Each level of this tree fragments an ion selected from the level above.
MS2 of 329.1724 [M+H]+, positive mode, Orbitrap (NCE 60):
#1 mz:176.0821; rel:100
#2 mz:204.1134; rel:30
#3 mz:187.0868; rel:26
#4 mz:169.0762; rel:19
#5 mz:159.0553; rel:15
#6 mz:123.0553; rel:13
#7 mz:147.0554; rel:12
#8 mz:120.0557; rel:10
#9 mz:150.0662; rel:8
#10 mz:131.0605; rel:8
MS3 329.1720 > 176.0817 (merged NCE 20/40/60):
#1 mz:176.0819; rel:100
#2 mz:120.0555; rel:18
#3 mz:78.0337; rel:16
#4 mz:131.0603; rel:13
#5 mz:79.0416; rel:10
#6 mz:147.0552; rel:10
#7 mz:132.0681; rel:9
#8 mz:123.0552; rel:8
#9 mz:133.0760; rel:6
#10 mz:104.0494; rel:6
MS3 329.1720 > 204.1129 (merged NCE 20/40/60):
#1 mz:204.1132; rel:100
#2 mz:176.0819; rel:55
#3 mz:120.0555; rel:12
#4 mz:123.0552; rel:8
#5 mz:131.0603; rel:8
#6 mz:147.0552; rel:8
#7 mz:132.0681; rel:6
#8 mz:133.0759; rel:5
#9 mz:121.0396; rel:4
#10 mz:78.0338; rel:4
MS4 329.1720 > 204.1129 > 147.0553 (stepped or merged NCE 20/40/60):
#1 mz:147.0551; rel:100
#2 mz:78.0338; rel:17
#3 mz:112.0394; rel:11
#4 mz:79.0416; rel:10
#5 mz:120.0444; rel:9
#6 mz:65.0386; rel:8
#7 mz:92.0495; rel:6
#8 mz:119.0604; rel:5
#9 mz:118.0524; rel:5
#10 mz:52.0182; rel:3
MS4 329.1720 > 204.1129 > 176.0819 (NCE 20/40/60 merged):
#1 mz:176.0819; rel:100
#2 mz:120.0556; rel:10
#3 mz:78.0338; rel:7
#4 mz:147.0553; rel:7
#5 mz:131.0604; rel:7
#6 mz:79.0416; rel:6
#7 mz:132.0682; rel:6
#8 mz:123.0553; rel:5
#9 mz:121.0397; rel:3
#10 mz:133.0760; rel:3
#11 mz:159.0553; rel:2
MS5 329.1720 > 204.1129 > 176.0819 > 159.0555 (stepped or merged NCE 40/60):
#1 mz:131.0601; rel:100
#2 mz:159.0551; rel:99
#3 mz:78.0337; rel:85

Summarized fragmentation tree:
C16H21N6O2+ -(C7H11N3O)-> C9H10N3O+
C16H21N6O2+ -(C5H7N3O)-> C11H14N3O+ -(C3H7N)-> C8H7N2O+
C16H21N6O2+ -(C5H7N3O)-> C11H14N3O+ -(C2H4)-> C9H10N3O+ -(H3N)-> C9H7N2O+
FORMULA	C16H20N6O2
SMILES	CNC(=O)c1ccn(C2CCCN(c3ccncc3C(N)=O)C2)n1
